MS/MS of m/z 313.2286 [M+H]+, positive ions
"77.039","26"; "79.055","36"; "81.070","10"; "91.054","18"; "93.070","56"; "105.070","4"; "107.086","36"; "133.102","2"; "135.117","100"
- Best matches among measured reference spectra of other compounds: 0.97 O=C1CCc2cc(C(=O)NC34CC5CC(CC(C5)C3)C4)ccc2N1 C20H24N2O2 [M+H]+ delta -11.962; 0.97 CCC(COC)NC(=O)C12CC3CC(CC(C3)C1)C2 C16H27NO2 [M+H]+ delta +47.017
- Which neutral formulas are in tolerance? C19H33ClO (-2.1 ppm), C14H30F2N2O3 (-3.6 ppm), C20H28N2O (+3.7 ppm), C9H28N8O4 (-6.5 ppm), C17H32N2OS (-7.1 ppm); 12 CHNOPSFCl formulas within 10 ppm
- Assigned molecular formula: C20H28N2O
- Give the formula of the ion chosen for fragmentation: C20H29N2O+
- Can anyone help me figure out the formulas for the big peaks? 135.117 C10H15+, 107.086 C8H11+, 105.070 C8H9+, 93.070 C7H9+, 91.054 C7H7+, 81.070 C6H9+, 79.055 C6H7+, 77.039 C6H5+
- Which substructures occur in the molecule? amide, secondary amine, benzene ring
- Give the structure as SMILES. Cc1ccc(CNC(=O)CNC23CC4CC(CC(C4)C2)C3)cc1
- Instrument: Bruker timsTOF Pro 2
- Which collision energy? 60 eV
- CCS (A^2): 185.0
